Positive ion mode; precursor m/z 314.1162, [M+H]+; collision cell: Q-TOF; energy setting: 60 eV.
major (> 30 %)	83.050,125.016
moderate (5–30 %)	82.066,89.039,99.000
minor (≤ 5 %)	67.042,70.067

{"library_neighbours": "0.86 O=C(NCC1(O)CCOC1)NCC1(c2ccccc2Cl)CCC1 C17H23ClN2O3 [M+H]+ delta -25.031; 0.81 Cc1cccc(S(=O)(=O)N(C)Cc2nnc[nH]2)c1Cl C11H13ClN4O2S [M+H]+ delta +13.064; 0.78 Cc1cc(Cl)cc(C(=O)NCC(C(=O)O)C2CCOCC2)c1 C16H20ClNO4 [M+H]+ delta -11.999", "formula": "C15H20ClNO4", "fragments": "125.016 C7H6Cl+, 89.039 C7H5+, 83.050 C5H7O+", "diagnostic_ions": "125.016 = chlorobenzyl", "name": "2-(4-chlorophenyl)-N-{[3-(2-hydroxyethoxy)oxolan-3-yl]methyl}acetamide", "smiles": "O=C(Cc1ccc(Cl)cc1)NCC1(OCCO)CCOC1"}
